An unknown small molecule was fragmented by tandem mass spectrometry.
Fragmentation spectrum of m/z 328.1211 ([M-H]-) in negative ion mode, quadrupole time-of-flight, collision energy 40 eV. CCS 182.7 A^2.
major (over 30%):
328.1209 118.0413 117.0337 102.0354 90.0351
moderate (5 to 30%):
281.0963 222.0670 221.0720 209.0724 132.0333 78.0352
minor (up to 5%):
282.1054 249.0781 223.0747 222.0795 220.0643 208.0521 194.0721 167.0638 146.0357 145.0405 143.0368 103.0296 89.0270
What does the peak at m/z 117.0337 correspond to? C8H5O-. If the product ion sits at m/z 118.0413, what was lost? C13H10N2O. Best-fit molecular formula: C19H15N5O. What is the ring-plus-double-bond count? 15. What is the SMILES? O=C(NC(c1ccccc1)c1ccncc1)c1cccc2nn[nH]c12.
